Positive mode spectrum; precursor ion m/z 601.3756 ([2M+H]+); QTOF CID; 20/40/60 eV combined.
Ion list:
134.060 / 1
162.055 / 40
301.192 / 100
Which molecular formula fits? C18H24N2O2
Precursor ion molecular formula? C36H49N4O4+
Moieties: amide, benzene ring, piperidine
Annotated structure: CC(=O)Nc1cccc(C(=O)N2CCCC3CCCCC32)c1
